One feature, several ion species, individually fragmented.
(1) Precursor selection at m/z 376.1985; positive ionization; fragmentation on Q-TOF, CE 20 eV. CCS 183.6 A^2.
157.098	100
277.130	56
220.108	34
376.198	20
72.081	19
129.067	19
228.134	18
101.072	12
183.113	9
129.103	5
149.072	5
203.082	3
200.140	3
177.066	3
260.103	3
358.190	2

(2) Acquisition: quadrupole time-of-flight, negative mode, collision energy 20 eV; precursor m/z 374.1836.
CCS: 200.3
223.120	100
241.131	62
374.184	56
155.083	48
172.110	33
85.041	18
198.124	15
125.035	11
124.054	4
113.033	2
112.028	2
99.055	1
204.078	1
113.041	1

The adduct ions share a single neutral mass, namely 375.1912 from 376.1985 as [M+H]+; 375.1909 from 374.1836 as [M-H]-.
Question: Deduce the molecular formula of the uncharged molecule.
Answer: C18H25N5O4
Question: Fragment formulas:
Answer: from the [M-H]- precursor, 223.120 C10H15N4O2-, 198.124 C9H16N3O2-, 172.110 C7H14N3O2-, 155.083 C7H11N2O2-, 85.041 C3H5N2O-
Question: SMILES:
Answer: COc1ccccc1-c1noc(C(C)NC(=O)CNC(=O)C(N)C(C)C)n1
